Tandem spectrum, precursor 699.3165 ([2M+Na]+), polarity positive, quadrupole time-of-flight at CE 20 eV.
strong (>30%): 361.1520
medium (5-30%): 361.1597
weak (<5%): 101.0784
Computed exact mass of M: 338.1630. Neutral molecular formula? C20H22N2O3.
